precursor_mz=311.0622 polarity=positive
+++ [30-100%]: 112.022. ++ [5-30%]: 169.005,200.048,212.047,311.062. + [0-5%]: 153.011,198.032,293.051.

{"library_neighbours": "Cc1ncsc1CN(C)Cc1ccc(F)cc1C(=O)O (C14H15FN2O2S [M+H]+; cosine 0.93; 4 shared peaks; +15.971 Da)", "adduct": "[M+H]+", "neutral_mass": "310.0543", "formula": "C14H15ClN2O2S", "fragments": "212.047 C10H11ClNO2+, 200.048 C9H11ClNO2+, 169.005 C8H6ClO2+, 153.011 C8H6ClO+, 112.022 C5H6NS+", "rdbe": "8", "smiles": "Cc1ncc(CN(C)Cc2cccc(C(=O)O)c2Cl)s1", "instrument": "Bruker timsTOF Pro 2", "collision_energy": "20 eV", "ccs": "169.7"}
